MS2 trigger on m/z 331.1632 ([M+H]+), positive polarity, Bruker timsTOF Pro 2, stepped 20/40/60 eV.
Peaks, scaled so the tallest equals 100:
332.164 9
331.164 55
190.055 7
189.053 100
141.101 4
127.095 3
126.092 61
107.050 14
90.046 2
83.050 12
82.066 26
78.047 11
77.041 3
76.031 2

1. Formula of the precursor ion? C16H22F3N2O2+
2. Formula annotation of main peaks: 189.053 C9H8F3O+, 126.092 C7H12NO+, 82.066 C5H8N+
3. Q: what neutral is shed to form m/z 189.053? C7H14N2O
4. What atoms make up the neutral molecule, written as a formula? C16H21F3N2O2
5. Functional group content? amide, secondary amine, benzene ring, piperidine, trifluoromethyl
6. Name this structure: 2-(piperidin-4-yl)-N-{[4-(2,2,2-trifluoroethoxy)phenyl]methyl}acetamide
7. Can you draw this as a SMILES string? c1cc(CNC(=O)CC2CCNCC2)ccc1OCC(F)(F)F
